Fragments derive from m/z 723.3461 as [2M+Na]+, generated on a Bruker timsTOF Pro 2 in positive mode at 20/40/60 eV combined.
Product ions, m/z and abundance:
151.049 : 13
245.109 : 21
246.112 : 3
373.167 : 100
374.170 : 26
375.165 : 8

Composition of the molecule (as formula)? C17H26N4O2S
SMILES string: C1CCC(c2nc3c(s2)CCCC3)CN1C(=O)NCCNC(C)=O
